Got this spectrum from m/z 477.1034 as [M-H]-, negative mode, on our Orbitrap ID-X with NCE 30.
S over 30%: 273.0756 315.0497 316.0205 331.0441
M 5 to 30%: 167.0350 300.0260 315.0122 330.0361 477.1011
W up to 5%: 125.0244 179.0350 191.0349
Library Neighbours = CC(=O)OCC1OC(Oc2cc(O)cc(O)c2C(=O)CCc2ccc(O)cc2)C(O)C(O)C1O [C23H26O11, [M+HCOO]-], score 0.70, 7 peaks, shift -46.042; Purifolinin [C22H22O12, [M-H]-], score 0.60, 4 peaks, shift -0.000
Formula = C22H22O12
Fragments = 331.0441 C16H11O8-; 330.0361 C16H10O8-; 316.0205 C15H8O8-; 315.0497 C16H11O7-; 315.0122 C15H7O8-; 300.0260 C15H8O7-; 273.0756 C15H13O5-; 125.0244 C6H5O3-
